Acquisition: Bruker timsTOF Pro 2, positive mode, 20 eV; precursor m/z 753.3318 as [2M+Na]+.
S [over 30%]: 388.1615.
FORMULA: C19H22F3N3O
